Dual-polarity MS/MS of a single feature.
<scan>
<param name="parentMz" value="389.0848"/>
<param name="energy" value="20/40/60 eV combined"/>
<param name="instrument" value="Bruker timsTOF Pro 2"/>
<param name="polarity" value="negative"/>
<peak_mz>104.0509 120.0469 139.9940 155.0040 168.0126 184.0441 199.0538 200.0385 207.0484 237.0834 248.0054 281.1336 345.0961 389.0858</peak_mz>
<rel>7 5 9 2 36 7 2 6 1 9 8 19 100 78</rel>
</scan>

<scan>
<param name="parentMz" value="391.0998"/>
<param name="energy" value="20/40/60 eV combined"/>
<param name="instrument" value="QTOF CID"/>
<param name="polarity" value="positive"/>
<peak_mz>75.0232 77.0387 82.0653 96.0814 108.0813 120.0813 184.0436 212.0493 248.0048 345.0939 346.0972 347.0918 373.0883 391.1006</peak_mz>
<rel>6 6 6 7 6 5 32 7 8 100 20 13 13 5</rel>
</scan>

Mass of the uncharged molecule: 390.0921 from 389.0848 as [M-H]-, 390.0925 from 391.0998 as [M+H]+.
Provide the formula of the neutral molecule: C15H22N2O6S2. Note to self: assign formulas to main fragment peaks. from the [M+H]+ precursor, 373.0883 C15H21N2O5S2+, 345.0939 C14H21N2O4S2+, 248.0048 C8H10NO4S2+, 184.0436 C8H10NO2S+, 96.0814 C6H10N+. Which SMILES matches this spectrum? N(C)(C)S(=O)(=O)c1ccc(S(=O)(=O)N2CC(C)CC(C(=O)O)C2)cc1.
